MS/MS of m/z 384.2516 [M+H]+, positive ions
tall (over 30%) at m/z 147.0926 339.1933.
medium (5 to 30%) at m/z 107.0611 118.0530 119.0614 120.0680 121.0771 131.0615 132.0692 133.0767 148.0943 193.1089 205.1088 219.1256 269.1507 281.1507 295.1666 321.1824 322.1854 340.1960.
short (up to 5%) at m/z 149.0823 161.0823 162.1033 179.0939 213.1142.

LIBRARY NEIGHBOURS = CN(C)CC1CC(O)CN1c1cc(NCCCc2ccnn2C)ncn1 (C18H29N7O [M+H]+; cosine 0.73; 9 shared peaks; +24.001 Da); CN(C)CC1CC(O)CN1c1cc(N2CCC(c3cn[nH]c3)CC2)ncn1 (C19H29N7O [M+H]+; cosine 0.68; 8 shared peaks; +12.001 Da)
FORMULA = C20H29N7O
SMILES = CN(C)CC1CC(O)CN1c1cc(N2CCC(c3ncccn3)CC2)ncn1
INSTRUMENT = Bruker timsTOF Pro 2
COLLISION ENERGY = 60 eV
CCS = 202.1
